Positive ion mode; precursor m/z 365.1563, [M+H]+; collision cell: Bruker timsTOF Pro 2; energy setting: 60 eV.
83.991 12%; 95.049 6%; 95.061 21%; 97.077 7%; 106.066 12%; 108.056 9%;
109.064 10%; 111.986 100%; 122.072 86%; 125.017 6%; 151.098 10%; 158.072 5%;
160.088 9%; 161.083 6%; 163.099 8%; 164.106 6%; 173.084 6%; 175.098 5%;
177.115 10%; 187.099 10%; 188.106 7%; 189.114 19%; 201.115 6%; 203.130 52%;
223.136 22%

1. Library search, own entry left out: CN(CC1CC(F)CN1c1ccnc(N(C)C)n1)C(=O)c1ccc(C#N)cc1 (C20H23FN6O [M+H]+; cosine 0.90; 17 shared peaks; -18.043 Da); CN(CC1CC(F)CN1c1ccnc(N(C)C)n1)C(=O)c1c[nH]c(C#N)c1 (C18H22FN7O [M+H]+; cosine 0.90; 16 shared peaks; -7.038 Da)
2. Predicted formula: C16H21FN6OS
3. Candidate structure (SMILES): CN(CC1CC(F)CN1c1ccnc(N(C)C)n1)C(=O)c1cscn1
